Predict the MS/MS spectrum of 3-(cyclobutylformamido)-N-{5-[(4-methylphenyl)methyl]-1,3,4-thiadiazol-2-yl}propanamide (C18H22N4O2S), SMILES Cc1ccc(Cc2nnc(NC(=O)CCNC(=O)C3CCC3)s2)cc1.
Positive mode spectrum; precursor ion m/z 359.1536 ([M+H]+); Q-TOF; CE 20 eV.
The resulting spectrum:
112.077 ... 37 C6H10NO+
154.087 ... 379 C8H12NO2+
206.075 ... 1000 C10H12N3S+
260.086 ... 144 C13H14N3OS+
277.113 ... 51 C13H17N4OS+
359.154 ... 235 C18H23N4O2S+
